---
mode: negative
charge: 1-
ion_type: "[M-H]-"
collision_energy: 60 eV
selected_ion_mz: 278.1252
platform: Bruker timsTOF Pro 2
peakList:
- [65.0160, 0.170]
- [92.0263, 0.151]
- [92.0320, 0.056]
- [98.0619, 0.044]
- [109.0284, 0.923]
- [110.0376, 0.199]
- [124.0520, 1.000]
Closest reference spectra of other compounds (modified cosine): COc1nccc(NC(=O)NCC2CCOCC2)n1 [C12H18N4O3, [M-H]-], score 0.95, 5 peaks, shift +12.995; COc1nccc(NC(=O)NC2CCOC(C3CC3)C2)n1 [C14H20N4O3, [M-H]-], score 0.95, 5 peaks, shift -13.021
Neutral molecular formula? C12H17N5O3
Fragment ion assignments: 124.0520 C5H6N3O-, 110.0376 C4H4N3O-, 109.0284 C6H5O2-, 98.0619 C5H8NO-, 92.0263 C4H2N3-, 65.0160 C3HN2-
What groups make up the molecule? lactam, methoxy, urea, pyrimidine
Structural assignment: COc1nccc(NC(=O)NC2CCCCNC2=O)n1
Identified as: 3-(2-methoxypyrimidin-4-yl)-1-(2-oxoazepan-3-yl)urea
